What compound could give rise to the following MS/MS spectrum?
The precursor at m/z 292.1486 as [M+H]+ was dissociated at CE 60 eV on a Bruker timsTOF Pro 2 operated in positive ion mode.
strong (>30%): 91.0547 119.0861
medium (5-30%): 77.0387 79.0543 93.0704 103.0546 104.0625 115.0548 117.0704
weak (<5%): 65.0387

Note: [M+H]+ assumed; M = 292.1486 - 1.0073 = 291.1413 Da.
10 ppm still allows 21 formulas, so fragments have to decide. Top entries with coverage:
C15H21N3OS +2.7 ppm, 100%
C20H18FN -3.4 ppm, 100%
C17H19F2NO -7.4 ppm, 100%
Tie-break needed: C15H21N3OS = C20H18FN on fragment coverage. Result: C15H21N3OS (+2.7 ppm, RDBE 7).
Top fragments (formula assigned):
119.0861 C9H11+, loss of C6H11N3OS
117.0704 C9H9+, loss of C6H13N3OS
104.0625 C8H8+, loss of C7H14N3OS
91.0547 C7H7+, loss of C8H15N3OS; benzyl/tropylium
77.0387 C6H5+, loss of C9H17N3OS; phenyl
All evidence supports C15H21N3OS with the connectivity CCCn1c(CO)nnc1SCc1ccc(C)c(C)c1.
